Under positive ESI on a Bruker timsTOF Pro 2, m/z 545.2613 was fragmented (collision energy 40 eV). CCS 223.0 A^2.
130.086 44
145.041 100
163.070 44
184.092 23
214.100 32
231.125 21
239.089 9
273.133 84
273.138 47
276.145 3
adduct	[2M+H]+
formula	C14H16N4O2
fragments	273.133 C14H17N4O2+; 231.125 C12H15N4O+; 145.041 C8H5N2O+
smiles	CC(=O)N1CC(C)(NC(=O)c2cc3cccn3cn2)C1
